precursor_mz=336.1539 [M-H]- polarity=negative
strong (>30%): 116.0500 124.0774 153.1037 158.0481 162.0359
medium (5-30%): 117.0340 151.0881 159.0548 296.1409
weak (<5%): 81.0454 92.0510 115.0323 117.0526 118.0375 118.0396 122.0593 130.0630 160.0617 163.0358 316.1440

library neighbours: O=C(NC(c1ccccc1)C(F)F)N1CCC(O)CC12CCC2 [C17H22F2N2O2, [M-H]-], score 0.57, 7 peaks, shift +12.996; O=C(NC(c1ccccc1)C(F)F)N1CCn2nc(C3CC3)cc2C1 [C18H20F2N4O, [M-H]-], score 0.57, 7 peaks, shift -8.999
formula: C17H21F2N3O2
smiles: CN1CC2C(CCCN2C(=O)NC(c2ccccc2)C(F)F)C1=O
name: rac-(4aR,7aS)-N-(2,2-difluoro-1-phenylethyl)-6-methyl-5-oxo-octahydro-1H-pyrrolo[3,4-b]pyridine-1-carboxamide
instrument: Bruker timsTOF Pro 2
collision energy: 40 eV
ccs: 180.2
